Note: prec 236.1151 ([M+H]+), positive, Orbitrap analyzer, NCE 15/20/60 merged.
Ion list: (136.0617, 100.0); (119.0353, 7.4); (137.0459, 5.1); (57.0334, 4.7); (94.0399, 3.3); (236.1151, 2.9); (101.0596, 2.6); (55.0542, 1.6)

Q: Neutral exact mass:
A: 235.1069
Q: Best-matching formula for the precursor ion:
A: C10H14N5O2+
Q: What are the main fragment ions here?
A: 136.0617 C5H6N5+, 119.0353 C5H3N4+, 57.0334 C3H5O+
Q: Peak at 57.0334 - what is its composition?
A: C3H5O+
Q: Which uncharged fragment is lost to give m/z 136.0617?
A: C5H8O2
Q: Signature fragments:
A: 136.0617 = protonated adenine
Q: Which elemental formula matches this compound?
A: C10H13N5O2
Q: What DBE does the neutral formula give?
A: 7
Q: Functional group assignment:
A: alcohol, aniline nitrogen, imidazole, pyrimidine
Q: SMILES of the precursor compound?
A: CC1OC(n2cnc3c(N)ncnc32)CC1O
Q: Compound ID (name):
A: 2',5'-Dideoxyadenosine
